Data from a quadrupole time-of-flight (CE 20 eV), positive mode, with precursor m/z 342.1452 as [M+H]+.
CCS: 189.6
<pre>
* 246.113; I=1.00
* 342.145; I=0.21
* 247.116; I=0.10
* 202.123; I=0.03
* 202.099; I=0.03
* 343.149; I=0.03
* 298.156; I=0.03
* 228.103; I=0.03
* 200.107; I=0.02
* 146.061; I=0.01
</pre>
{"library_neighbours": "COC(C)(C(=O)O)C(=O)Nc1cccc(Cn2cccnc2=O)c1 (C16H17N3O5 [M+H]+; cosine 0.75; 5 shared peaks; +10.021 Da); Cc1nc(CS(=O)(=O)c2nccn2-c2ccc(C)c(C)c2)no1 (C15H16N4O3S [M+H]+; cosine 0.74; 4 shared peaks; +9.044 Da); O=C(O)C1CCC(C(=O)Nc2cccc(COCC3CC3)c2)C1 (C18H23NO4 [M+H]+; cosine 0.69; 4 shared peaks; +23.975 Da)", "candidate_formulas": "C18H19N3O4 (+1.1 ppm), C12H21F2N3O6 (-5.6 ppm), C11H24FN5O2S2 (+7.0 ppm), C13H25F2N3OS2 (-8.2 ppm); 56 CHNOPSFCl formulas within 10 ppm", "formula": "C18H19N3O4", "rdbe": "11", "smiles": "C1(C)(C)CC1(C(=O)O)C(=O)Nc1cccc(Cn2cccnc2=O)c1", "name": "2,2-dimethyl-1-({3-[(2-oxo-1,2-dihydropyrimidin-1-yl)methyl]phenyl}carbamoyl)cyclopropane-1-carboxylic acid"}
